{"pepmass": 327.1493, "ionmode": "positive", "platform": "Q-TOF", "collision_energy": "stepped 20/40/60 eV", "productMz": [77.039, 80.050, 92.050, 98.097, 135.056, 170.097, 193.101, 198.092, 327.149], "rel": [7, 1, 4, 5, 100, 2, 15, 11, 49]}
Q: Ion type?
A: [M+H]+
Q: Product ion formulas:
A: 193.101 C7H17N2O2S+, 135.056 C7H7N2O+, 98.097 C6H12N+, 92.050 C6H6N+, 77.039 C6H5+
Q: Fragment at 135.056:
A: C7H7N2O+
Q: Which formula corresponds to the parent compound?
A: C14H22N4O3S
Q: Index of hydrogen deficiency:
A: 6
Q: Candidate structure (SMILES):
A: CS(=O)(=O)NCC1CCN(C(=O)c2n[nH]c3c2CCC3)CC1
Q: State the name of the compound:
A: N-[(1-{1H,4H,5H,6H-cyclopenta[c]pyrazole-3-carbonyl}piperidin-4-yl)methyl]methanesulfonamide
